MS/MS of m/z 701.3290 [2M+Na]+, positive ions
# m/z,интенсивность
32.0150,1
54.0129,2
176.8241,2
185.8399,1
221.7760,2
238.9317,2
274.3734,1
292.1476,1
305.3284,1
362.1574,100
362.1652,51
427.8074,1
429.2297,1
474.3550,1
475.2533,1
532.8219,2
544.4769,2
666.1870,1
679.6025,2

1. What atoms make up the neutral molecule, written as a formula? C18H21N5O2
2. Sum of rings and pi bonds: 11
3. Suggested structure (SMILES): c1cccc(-c2c(NC(=O)N3CCC4(CNC(=O)C4)C3)cnn2C)c1
4. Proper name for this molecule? N-(1-methyl-5-phenyl-1H-pyrazol-4-yl)-8-oxo-2,7-diazaspiro[4.4]nonane-2-carboxamide
5. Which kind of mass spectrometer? Bruker timsTOF Pro 2
6. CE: 20 eV
7. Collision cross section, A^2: 288.3
